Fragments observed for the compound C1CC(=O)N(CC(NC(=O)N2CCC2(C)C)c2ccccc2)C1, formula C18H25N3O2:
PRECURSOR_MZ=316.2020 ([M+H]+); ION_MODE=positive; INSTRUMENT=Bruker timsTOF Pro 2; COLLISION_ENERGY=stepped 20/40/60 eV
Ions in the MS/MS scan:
# above 30% of base peak
188.1077
# 5-30%
120.0814 170.0969 205.1340 231.1134
# below 5%
91.0549 160.1126 316.2027
